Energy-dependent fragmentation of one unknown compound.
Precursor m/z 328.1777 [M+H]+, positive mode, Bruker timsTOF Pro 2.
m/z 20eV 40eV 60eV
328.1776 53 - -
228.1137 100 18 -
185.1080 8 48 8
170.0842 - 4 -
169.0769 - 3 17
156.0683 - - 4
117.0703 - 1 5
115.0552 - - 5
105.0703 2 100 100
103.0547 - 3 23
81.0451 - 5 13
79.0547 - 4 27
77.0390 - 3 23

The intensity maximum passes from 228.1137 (C13H14N3O+) at low energy to 105.0703 (C8H9+) at high energy.
Major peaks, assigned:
228.1137 C13H14N3O+, 185.1080 C12H13N2+, 169.0769 C11H9N2+, 105.0703 C8H9+, 103.0547 C8H7+, 81.0451 C4H5N2+, 79.0547 C6H7+, 77.0390 C6H5+
Write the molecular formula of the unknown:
C17H21N5O2
Structure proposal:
O=C1CN(C(=O)NCc2nccn2CCc2ccccc2)CCN1
